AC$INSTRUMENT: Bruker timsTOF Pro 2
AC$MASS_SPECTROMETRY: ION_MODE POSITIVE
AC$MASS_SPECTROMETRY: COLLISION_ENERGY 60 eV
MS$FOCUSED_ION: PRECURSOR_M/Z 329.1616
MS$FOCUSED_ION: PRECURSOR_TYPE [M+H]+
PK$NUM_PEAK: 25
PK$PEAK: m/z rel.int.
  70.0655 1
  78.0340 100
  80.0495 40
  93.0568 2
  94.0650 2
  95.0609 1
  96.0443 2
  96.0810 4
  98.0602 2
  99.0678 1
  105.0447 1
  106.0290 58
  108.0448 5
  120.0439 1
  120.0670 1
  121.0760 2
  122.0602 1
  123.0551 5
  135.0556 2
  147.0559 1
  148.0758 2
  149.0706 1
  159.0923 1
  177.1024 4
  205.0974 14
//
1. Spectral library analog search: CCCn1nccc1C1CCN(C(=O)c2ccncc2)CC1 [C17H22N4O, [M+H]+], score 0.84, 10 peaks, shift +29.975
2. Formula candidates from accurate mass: C10H20N10OS (+0.3 ppm), C17H20N4O3 (+2.4 ppm), C12H21ClN8O (+5.0 ppm); 44 CHNOPSFCl formulas within 10 ppm
3. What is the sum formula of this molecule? C17H20N4O3
4. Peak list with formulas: 205.0974 C11H13N2O2+; 177.1024 C10H13N2O+; 123.0551 C6H7N2O+; 108.0448 C6H6NO+; 106.0290 C6H4NO+; 96.0810 C6H10N+; 80.0495 C5H6N+; 78.0340 C5H4N+
5. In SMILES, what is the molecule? O=C(c1ccncc1)N1CCCC(O)(Cc2nc(C3CC3)no2)C1
